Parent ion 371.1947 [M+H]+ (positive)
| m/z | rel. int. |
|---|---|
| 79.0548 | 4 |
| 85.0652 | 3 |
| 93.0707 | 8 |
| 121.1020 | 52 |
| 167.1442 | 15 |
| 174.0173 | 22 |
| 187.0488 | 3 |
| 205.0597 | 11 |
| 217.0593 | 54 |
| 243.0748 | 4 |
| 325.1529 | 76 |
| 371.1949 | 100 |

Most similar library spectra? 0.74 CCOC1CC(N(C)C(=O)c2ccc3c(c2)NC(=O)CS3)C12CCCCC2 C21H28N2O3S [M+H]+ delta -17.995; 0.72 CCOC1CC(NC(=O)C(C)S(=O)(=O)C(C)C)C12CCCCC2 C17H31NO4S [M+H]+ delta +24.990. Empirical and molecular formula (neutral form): C19H25F3N2O2. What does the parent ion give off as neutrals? C2H6O (ethanol) to 325.1529. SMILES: FC(F)(F)c1ccc(C(=O)N(C)C2CC(OCC)C23CCCCC3)cn1. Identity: N-{3-ethoxyspiro[3.5]nonan-1-yl}-N-methyl-6-(trifluoromethyl)pyridine-3-carboxamide. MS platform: Bruker timsTOF Pro 2. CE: 20 eV. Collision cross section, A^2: 187.5.
